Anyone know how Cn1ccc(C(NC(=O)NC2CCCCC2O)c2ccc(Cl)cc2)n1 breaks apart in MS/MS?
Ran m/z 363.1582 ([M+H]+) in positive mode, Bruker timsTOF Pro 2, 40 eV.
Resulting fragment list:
143.075 -> 4
155.062 -> 2
164.027 -> 12
169.076 -> 8 [C11H9N2+]
170.084 -> 29 [C11H10N2+]
178.042 -> 5
190.030 -> 3
205.053 -> 100 [C11H10ClN2+]
CCS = 271.9
